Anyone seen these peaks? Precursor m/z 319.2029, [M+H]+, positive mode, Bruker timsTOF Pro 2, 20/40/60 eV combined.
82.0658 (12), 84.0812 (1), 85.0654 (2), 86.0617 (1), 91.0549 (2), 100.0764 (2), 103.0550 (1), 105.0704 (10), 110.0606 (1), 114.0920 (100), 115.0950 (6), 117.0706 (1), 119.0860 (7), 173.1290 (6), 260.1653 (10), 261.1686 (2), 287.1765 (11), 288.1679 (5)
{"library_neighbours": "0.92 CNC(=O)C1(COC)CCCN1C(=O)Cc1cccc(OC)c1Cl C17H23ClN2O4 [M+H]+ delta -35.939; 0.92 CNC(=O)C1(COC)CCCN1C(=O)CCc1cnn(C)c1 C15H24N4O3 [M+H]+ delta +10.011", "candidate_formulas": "C18H26N2O3 (+4.0 ppm), C15H30N2O3S (-6.6 ppm), C15H27F5O (-8.1 ppm), C15H28ClFN4 (-9.5 ppm), C18H29ClF2 (+9.5 ppm); 19 CHNOPSFCl formulas within 10 ppm", "formula": "C18H26N2O3", "rdbe": "7", "groups": "amide, methoxy, benzene ring, pyrrolidine", "smiles": "CNC(=O)C1(COC)CCCN1C(=O)CCc1ccccc1C"}
